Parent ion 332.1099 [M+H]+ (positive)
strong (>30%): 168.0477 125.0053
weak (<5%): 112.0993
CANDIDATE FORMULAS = C13H21N3O3S2 (+0.6 ppm), C12H23ClFNO4S (+1.8 ppm), C10H22FN3O4S2 (-2.9 ppm); 31 CHNOPSFCl formulas within 5 ppm
FORMULA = C13H21N3O3S2
RDBE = 5
SMILES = Cc1csc(C(=O)NCCN2CCN(S(C)(=O)=O)CC2)c1
INSTRUMENT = Orbitrap ID-X
COLLISION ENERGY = NCE 60
